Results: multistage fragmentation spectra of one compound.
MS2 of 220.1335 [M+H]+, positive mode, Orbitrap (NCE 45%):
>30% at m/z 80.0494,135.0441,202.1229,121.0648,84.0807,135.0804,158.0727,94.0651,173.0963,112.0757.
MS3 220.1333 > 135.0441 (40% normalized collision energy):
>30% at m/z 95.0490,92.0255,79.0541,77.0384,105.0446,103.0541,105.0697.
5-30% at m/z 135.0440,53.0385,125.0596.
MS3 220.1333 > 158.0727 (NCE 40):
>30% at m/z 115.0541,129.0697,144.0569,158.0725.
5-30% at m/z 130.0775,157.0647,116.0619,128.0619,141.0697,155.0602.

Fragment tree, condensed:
C13H18NO2+ -(C5H11N)-> C8H7O2+
C13H18NO2+ -(C2H8NO)-> C11H10O+
1. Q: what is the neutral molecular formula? C13H17NO2
2. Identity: (4-methoxyphenyl)(piperidin-4-yl)methanone
3. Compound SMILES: COc1ccc(C(=O)C2CCNCC2)cc1
